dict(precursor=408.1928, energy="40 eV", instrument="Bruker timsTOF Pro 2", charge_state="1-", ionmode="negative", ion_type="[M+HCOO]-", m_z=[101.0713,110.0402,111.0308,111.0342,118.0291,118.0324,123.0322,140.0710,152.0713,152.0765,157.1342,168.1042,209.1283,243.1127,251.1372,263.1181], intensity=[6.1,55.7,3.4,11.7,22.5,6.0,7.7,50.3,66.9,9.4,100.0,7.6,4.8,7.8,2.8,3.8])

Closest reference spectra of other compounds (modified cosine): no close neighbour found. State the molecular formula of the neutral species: C19H26FN3O3. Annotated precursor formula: C20H27FN3O5-. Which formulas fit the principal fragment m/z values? 157.1342 C8H17N2O-; 152.0713 C8H10NO2-; 110.0402 C6H5FN-. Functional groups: amide, lactam, benzene ring, aryl fluoride. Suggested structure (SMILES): CCN(CC(=O)NC(C)(C)C)C(=O)C1CC(=O)N(c2ccccc2F)C1.
